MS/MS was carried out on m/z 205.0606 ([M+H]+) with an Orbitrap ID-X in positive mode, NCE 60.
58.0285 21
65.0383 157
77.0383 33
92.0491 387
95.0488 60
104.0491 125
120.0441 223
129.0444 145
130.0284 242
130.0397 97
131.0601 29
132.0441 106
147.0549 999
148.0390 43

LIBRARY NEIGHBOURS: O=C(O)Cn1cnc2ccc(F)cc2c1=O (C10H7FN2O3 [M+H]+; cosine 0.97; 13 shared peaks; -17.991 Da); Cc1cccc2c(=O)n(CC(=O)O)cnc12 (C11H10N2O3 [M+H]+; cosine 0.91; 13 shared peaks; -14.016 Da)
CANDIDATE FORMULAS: C8H10F2N2S (+0.2 ppm), C10H8N2O3 (-0.8 ppm), C6H12F3O2P (+3.1 ppm), C5H9ClN6O (+3.4 ppm); 5 CHNOPSFCl formulas within 5 ppm
FORMULA: C10H8N2O3
CLASS: Diazanaphthalenes
SMILES: O=C(O)Cn1cnc2ccccc2c1=O
